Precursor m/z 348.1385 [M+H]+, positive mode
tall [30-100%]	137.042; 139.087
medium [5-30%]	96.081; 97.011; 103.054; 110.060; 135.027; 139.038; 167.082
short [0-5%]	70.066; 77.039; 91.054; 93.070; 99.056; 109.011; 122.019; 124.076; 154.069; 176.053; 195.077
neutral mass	347.1304
candidate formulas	C14H22FN3O4S (-0.8 ppm), C17H21N3O3S (+2.5 ppm), C14H25ClF3NOS (+4.3 ppm); 73 CHNOPSFCl formulas within 10 ppm
formula	C17H21N3O3S
precursor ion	C17H22N3O3S+
fragments	167.082 C8H11N2O2+; 139.087 C7H11N2O+; 137.042 C8H9S+
smiles	CC1(C2CC2)NC(=O)N(CC(=O)N2CCCC2c2ccsc2)C1=O
name	5-cyclopropyl-5-methyl-3-{2-oxo-2-[2-(thiophen-3-yl)pyrrolidin-1-yl]ethyl}imidazolidine-2,4-dione
instrument	Bruker timsTOF Pro 2
collision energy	40 eV
ccs	178.1
